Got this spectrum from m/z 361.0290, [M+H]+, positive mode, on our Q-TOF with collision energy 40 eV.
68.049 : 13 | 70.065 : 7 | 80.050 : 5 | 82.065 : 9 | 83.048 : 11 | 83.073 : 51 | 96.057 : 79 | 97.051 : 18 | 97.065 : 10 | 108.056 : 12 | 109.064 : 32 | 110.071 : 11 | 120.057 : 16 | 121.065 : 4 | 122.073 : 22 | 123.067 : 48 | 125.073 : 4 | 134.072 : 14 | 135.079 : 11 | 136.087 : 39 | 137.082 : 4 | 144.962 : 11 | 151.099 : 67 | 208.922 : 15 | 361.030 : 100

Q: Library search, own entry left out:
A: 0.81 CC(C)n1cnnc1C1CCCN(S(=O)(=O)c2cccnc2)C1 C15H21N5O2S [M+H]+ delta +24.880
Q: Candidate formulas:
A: C13H14Cl2N4O2S (+0.8 ppm), C21H10Cl2N2 (-1.1 ppm), C11H4N8O7 (+4.0 ppm), C10H16O10S2 (+9.0 ppm), C13H13FN2O5S2 (-9.1 ppm); 166 CHNOPSFCl formulas within 10 ppm
Q: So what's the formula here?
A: C13H14Cl2N4O2S
Q: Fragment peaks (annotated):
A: 151.099 C7H11N4+, 96.057 C4H6N3+, 83.073 C5H9N+
Q: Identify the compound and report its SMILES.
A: n1c[nH]c(C2CCCN(S(=O)(=O)c3cc(Cl)cc(Cl)c3)C2)n1
